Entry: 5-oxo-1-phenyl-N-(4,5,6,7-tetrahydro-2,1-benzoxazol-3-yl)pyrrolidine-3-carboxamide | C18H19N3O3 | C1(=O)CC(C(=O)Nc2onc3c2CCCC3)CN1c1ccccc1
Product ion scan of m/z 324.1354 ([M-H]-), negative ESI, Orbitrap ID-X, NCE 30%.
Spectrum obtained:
mz,intensity,formula
219.0767,100,C11H11N2O3-
324.1347,81,C18H18N3O3-
137.0714,77,C7H9N2O-
41.9981,62,CNO-
174.0553,11,C10H8NO2-
186.0553,10,C11H8NO2-
138.0555,8,
98.0242,6,C4H4NO2-
66.0344,5,C4H4N-
92.0500,5,C6H6N-
185.0713,4,C11H9N2O-
94.0657,3,C6H8N-
